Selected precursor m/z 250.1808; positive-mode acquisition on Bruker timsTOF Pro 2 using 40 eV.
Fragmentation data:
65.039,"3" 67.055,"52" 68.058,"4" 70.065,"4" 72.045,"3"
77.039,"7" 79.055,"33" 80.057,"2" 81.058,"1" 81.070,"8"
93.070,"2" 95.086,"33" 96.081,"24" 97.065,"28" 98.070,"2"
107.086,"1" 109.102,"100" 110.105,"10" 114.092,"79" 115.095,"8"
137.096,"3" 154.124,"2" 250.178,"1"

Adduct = [M+H]+
Formula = C15H23NO2
Smiles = O1C2CCC1C(NC(=O)CC1CC3CCC1C3)C2
Name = 2-{bicyclo[2.2.1]heptan-2-yl}-N-{7-oxabicyclo[2.2.1]heptan-2-yl}acetamide
